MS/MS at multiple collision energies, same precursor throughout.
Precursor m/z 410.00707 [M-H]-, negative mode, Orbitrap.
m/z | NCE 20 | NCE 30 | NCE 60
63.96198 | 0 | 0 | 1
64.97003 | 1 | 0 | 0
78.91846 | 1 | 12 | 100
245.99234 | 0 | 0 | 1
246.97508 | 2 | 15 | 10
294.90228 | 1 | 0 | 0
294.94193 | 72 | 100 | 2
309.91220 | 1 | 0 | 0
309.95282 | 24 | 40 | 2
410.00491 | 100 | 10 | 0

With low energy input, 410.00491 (C17H17BrNO4S-) is the prominent product ion; with high energy input, 78.91846 (Br-) is.
Main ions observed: 309.95282 C12H9BrNO2S-; 294.94193 C12H8BrO2S-; 78.91846 Br-
Identify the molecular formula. C17H18BrNO4S
Suggested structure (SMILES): CC(C)C(NS(=O)(=O)c1ccc(-c2ccc(Br)cc2)cc1)C(=O)O
